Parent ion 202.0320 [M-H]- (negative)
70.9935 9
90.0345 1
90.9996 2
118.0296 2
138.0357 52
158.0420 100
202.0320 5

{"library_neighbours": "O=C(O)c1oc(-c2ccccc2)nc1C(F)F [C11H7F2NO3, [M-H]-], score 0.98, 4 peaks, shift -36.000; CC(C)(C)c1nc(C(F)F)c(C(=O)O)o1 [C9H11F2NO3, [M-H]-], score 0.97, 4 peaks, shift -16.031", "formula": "C8H7F2NO3", "fragments": "158.0420 C7H6F2NO-; 138.0357 C7H5FNO-", "smiles": "O=C(O)c1oc(C2CC2)nc1C(F)F", "instrument": "Orbitrap ID-X", "collision_energy": "NCE 20"}
